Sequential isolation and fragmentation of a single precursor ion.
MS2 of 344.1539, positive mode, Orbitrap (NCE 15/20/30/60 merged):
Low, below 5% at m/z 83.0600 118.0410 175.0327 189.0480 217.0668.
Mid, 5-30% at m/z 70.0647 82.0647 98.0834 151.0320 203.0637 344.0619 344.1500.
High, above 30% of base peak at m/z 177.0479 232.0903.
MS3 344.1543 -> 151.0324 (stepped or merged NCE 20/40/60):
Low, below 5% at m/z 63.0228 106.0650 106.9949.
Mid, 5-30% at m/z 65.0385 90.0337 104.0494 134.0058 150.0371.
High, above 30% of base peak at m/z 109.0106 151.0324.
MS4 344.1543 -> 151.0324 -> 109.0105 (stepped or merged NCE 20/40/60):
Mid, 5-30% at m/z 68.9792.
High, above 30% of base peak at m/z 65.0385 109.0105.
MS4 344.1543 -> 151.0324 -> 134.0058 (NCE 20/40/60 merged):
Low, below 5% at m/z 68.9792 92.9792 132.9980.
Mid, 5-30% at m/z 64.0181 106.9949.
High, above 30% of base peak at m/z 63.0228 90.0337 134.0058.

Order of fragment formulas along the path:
C17H22N5OS+ -(C10H15N3O)-> C7H7N2S+ -(CH2N2)-> C6H5S+
C17H22N5OS+ -(C10H15N3O)-> C7H7N2S+ -(H3N)-> C7H4NS+
Question: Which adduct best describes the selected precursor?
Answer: [M+H]+
Question: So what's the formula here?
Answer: C17H21N5OS
Question: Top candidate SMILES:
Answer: CC(C)c1noc(CN2CCN(c3nsc4ccccc34)CC2)n1
